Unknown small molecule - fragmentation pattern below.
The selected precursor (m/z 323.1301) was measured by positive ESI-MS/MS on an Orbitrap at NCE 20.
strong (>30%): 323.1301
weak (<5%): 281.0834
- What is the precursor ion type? [M+H]+
- Composition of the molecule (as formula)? C18H15FN4O
- What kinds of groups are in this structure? benzene ring; imidazole; aryl fluoride
- Name: 6-[5-(2-FLUOROPHENYL)-1,2,4-OXADIAZOL-3-YL]-1-PROPYL-1H-1,3-BENZODIAZOLE
- SMILES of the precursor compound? CCCn1cnc2ccc(-c3noc(-c4ccccc4F)n3)cc21
